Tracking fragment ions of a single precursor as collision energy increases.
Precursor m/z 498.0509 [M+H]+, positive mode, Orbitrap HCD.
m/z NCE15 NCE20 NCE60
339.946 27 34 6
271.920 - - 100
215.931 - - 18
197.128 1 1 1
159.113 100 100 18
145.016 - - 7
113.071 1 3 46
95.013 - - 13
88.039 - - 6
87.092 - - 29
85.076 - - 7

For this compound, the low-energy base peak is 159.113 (C7H15N2O2+) and the high-energy base peak is 271.920 (C8H3INO2+).
Fragments	339.946 C12H7INO3+; 271.920 C8H3INO2+; 215.931 C6H3IN+; 159.113 C7H15N2O2+; 113.071 C5H9N2O+; 95.013 C5H3O2+; 87.092 C4H11N2+
Formula	C19H20IN3O5
Smiles	CCOC(=O)N1CCN(C(=O)c2cc(I)ccc2NC(=O)c2ccco2)CC1
